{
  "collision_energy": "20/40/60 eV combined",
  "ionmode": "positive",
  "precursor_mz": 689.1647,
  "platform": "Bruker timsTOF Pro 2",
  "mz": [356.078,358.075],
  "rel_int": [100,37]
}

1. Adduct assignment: [2M+Na]+
2. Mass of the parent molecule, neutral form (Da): 333.0880
3. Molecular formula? C16H16ClN3O3
4. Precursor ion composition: C32H32Cl2N6NaO6+
